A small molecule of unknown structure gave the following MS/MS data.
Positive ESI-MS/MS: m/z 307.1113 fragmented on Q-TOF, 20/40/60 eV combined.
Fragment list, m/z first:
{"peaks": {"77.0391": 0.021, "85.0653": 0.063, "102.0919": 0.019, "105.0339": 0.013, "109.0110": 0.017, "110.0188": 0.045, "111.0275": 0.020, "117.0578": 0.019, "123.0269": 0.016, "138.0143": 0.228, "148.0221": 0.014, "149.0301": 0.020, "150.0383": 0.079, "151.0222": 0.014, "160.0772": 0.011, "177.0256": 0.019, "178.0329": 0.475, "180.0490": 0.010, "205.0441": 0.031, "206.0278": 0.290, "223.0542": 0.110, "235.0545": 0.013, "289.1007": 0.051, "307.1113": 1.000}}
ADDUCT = [M+H]+
FORMULA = C15H18N2O3S
SMILES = c1(-c2ccco2)nc(CC(=O)NCC2CCCO2)sc1C
